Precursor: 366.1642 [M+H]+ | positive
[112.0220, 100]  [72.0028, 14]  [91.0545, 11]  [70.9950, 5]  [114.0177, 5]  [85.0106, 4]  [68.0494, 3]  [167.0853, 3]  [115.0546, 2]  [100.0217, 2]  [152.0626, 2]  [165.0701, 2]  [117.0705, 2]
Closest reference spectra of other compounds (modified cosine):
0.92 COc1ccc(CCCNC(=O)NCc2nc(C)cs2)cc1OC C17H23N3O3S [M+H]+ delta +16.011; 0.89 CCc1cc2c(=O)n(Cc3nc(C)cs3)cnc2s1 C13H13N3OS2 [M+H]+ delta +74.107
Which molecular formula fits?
C21H23N3OS
Which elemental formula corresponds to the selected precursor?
C21H24N3OS+
Rings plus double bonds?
12
Exam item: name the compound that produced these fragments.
1-(3,3-diphenylpropyl)-3-[(4-methyl-1,3-thiazol-2-yl)methyl]urea
Elucidated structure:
Cc1csc(CNC(=O)NCCC(c2ccccc2)c2ccccc2)n1
Instrument:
Bruker timsTOF Pro 2
Energy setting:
60 eV
CCS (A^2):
190.9
